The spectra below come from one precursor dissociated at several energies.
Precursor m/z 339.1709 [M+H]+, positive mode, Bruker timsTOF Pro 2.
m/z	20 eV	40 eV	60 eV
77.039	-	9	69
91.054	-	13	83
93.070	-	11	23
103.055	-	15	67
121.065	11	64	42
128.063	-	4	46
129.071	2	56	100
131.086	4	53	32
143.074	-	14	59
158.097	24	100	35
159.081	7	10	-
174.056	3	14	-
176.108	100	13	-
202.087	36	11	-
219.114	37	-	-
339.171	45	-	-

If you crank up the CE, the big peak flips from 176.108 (C11H14NO+) to 129.071 (C10H9+).
Q: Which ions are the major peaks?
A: 219.114 C12H15N2O2+; 202.087 C12H12NO2+; 176.108 C11H14NO+; 174.056 C10H8NO2+; 158.097 C11H12N+; 143.074 C10H9N+; 131.086 C10H11+; 129.071 C10H9+
Q: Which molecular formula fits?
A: C20H22N2O3
Q: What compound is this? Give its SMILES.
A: CC(NC(=O)N1CCC2(C1)OCc1ccccc12)c1cccc(O)c1
